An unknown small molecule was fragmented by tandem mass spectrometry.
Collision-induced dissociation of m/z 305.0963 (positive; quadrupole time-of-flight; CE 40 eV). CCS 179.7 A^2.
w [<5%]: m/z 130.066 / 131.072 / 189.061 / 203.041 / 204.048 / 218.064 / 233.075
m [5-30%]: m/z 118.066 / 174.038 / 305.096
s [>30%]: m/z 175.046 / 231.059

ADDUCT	[M+H]+
FORMULA	C15H16N2O3S
SMILES	Cc1cnccc1-c1ccc(C(=O)N2CC(O)(CO)C2)s1
